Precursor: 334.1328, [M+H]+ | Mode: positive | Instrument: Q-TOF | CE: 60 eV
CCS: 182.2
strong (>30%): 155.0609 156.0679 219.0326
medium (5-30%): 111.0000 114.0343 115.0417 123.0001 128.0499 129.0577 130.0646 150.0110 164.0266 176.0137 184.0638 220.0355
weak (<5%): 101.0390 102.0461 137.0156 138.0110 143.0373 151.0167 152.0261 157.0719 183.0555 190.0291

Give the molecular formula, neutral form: C17H20ClN3O2. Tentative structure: Cc1cc(C(=O)NCC2(C)CCOC2)nn1-c1cccc(Cl)c1.
